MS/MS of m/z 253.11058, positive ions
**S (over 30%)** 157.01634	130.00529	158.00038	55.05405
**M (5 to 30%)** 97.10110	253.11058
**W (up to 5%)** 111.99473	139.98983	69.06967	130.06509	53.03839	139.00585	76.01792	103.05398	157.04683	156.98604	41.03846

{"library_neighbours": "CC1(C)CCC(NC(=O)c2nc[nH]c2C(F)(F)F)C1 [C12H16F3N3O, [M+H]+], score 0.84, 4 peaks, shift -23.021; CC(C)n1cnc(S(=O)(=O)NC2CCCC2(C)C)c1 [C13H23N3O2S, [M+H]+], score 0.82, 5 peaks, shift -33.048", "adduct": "[M+H]+", "neutral_mass": "252.1029", "formula": "C13H17ClN2O", "fragments": "157.01634 C6H6ClN2O+; 139.98983 C6H3ClNO+; 111.99473 C5H3ClN+; 97.10110 C7H13+; 55.05405 C4H7+", "rdbe": "6", "groups": "amide; pyridine; aryl chloride", "smiles": "Clc1cccnc1C(=O)NC(C)C1CCCC1", "instrument": "Orbitrap ID-X", "collision_energy": "stepped or merged NCE 20/30/60"}
